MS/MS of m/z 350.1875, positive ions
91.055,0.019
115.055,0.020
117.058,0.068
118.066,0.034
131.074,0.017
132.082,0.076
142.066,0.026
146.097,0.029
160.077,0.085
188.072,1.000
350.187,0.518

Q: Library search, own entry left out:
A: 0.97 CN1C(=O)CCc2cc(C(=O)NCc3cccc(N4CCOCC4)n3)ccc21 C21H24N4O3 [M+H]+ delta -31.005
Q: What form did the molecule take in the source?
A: [M+H]+
Q: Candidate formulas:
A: C12H25FN7O2P (+3.1 ppm), C15H25F2N3O4 (-3.1 ppm), C21H23N3O2 (+3.4 ppm); 37 CHNOPSFCl formulas within 10 ppm
Q: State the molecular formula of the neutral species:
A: C21H23N3O2
Q: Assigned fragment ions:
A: 188.072 C11H10NO2+; 160.077 C10H10NO+; 132.082 C9H10N+; 118.066 C8H8N+; 117.058 C8H7N+
Q: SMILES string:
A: CN1C(=O)CCc2cc(C(=O)NCC3(c4ccccn4)CCC3)ccc21
Q: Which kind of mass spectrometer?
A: Bruker timsTOF Pro 2
Q: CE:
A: 20/40/60 eV combined
Q: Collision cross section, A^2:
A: 192.1
